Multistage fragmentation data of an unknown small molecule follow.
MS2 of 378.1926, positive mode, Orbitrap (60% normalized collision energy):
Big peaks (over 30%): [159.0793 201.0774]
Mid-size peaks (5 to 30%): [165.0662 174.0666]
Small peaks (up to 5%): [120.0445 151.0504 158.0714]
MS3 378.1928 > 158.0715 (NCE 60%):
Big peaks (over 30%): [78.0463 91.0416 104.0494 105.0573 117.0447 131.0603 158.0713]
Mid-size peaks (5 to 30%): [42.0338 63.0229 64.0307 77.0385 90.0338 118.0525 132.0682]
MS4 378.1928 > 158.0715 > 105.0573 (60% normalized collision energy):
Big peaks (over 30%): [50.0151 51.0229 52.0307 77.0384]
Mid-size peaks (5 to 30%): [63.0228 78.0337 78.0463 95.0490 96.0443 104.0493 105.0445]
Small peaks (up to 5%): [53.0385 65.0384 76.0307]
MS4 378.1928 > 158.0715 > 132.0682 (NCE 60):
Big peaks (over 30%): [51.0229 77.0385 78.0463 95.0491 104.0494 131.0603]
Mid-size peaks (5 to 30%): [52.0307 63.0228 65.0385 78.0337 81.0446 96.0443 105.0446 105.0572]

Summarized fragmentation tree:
C21H24N5O2+ -(C12H16N2O2)-> C9H8N3+ -(C2HN2)-> C7H7N+
C21H24N5O2+ -(C12H16N2O2)-> C9H8N3+ -(CN)-> C8H8N2+
How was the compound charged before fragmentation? [M+H]+. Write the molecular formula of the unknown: C21H23N5O2. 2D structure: CC1CN(C(=O)NCc2ccc(-n3ccnc3)nc2)CC(c2ccccc2)O1.
